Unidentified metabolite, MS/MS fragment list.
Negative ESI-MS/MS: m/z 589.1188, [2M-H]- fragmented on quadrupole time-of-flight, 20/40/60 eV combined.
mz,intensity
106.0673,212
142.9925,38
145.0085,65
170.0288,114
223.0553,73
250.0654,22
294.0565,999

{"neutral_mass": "295.0627", "precursor_ion": "C24H25N6O8S2-", "fragments": "170.0288 C7H8NO2S-; 145.0085 C4H5N2O2S-; 106.0673 C7H8N-", "formula": "C12H13N3O4S", "rdbe": "8", "groups": "carboxylic acid, aniline nitrogen, sulfonamide, benzene ring, pyrazole", "smiles": "Cc1ccc(NS(=O)(=O)c2cnn(C)c2)cc1C(=O)O"}
